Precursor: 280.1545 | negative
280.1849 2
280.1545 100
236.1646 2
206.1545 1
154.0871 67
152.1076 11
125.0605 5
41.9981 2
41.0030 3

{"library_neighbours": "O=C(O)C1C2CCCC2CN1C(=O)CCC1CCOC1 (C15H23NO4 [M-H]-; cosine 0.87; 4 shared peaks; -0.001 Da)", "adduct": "[M-H]-", "candidate_formulas": "C9H24N5O3P (+0.4 ppm), C16H24FNS (+1.5 ppm), C8H20FN7O3 (+2.2 ppm), C15H23NO4 (-3.3 ppm); 6 CHNOPSFCl formulas within 5 ppm", "formula": "C15H23NO4", "smiles": "O=C(O)C1CC12CCN(C(=O)CCC1CCCO1)CC2", "name": "6-[3-(oxolan-2-yl)propanoyl]-6-azaspiro[2.5]octane-1-carboxylic acid", "instrument": "Orbitrap ID-X, MSn scans merged into one pseudo-MS2", "collision_energy": "stepped or merged NCE 20/40/45/60"}
